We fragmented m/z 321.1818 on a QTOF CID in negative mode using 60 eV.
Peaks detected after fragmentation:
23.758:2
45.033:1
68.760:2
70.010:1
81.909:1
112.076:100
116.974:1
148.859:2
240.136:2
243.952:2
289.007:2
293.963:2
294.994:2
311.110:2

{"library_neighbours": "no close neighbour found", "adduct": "[M+HCOO]-", "neutral_mass": "276.1838", "formula": "C16H24N2O2", "precursor_ion": "C17H25N2O4-", "fragments": "112.076 C6H10NO-", "smiles": "Cc1ccccc1C(C)NC(=O)NC1CCCCC1O"}
